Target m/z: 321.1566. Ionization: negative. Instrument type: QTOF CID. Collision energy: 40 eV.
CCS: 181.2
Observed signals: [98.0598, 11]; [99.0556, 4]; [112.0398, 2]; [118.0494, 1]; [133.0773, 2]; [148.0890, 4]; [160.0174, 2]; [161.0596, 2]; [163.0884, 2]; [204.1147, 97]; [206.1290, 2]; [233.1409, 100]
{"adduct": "[M+HCOO]-", "neutral_mass": "276.1586", "fragments": "233.1409 C12H17N4O-; 204.1147 C11H14N3O-; 148.0890 C8H10N3-; 99.0556 C4H7N2O-; 98.0598 C5H8NO-", "formula": "C14H20N4O2", "smiles": "CC(=O)N1CC(C(=O)NC2CCCc3nn(C)cc32)C1"}
